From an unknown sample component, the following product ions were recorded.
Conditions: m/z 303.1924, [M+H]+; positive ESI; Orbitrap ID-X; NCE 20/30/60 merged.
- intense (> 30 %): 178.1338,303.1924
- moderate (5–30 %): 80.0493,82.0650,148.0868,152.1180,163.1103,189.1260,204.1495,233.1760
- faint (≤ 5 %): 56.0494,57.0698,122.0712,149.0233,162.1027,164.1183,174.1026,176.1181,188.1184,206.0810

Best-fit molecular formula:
C15H22N6O
Putative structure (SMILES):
CC(C)(C)c1ccc(N2CCN(Cc3ncon3)CC2)nn1
